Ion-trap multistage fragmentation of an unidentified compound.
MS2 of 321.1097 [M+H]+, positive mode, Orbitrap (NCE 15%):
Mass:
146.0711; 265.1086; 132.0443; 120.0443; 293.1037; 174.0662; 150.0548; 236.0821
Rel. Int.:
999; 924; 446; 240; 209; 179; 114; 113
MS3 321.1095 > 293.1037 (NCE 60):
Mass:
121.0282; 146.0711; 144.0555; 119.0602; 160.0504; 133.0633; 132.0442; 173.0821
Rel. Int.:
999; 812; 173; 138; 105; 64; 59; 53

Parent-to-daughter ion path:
C16H13N6O2+ -(N2)-> C16H13N4O2+
- Suggest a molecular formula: C16H12N6O2
- Which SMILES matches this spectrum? O=C(Cn1nnc2ccccc2c1=O)Nc1nc2ccccc2[nH]1
- What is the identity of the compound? N-(1H-benzimidazol-2-yl)-2-(4-oxo-1,2,3-benzotriazin-3(4H)-yl)acetamide
